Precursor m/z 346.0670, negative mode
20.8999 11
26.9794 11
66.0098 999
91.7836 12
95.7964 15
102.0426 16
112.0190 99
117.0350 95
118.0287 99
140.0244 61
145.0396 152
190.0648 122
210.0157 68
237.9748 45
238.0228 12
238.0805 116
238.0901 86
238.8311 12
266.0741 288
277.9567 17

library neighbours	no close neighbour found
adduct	[M-H]-
formula	C16H14FN3O3S
fragments	210.0157 C8H5FN3OS-; 140.0244 C8H2N3-; 66.0098 C2N3-
smiles	COc1cccc(CS(=O)(=O)c2nnc(-c3ccccc3F)[nH]2)c1
instrument	Bruker timsTOF Pro 2
collision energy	60 eV
ccs	174.7
